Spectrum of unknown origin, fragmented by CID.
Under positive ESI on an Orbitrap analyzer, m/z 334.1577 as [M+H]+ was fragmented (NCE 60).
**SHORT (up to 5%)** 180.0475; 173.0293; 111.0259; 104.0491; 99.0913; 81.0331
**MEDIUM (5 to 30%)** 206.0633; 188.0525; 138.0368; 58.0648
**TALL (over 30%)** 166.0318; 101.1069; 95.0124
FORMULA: C17H23N3O2S
SMILES: c1coc(C(=O)Nc2sc(C)c(C)c2CN2CCN(C)CC2)c1
